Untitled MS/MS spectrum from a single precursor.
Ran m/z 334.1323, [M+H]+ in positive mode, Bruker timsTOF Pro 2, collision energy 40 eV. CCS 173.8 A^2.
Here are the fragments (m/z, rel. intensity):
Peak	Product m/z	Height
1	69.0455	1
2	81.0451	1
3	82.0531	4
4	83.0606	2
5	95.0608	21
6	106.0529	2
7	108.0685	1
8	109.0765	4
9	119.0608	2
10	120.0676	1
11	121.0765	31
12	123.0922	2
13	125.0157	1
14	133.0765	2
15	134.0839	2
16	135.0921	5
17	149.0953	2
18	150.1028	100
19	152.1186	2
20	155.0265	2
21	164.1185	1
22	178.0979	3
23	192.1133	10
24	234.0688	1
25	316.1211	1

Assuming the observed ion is [M+H]+, M is 334.1323 - 1.0073 = 333.1250 Da.
10 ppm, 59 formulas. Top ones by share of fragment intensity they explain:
C12H17F2N5O4 +0.5 ppm, 100%
C17H20ClN3O2 +1.9 ppm, 100%
C16H20N3O3P +2.4 ppm, 100%
C12H17F2N5O4 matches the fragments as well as C17H20ClN3O2; still, the formula is C17H20ClN3O2 (+1.9 ppm, RDBE 9).
Fragment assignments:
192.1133 C10H14N3O+, loss of C7H7ClO
150.1028 C8H12N3+, loss of C9H9ClO2
135.0921 C8H11N2+, loss of C9H10ClNO2
121.0765 C7H9N2+, loss of C10H12ClNO2
95.0608 C5H7N2+, loss of C12H14ClNO2
Which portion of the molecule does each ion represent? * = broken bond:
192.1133 *CC(=O)N1CCCC(c2ncc[nH]2)C1
150.1028 *N1CCCC(c2ncc[nH]2)C1
135.0921 *CCCC(C*)c1ncc[nH]1
It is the C17H20ClN3O2 compound drawn as Cc1cc(Cl)ccc1OCC(=O)N1CCCC(c2ncc[nH]2)C1.
